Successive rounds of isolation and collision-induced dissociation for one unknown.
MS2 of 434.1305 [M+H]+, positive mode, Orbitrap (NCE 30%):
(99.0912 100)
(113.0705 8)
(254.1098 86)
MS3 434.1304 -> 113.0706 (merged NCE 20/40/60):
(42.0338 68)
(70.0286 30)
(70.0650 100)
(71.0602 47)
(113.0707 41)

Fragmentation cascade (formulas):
C19H19ClF2N7O+ -(C14H10ClF2N5)-> C5H9N2O+
formula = C19H18ClF2N7O
smiles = O=C(Nc1c(F)cccc1F)N1CCN(Cc2nnnn2-c2ccc(Cl)cc2)CC1
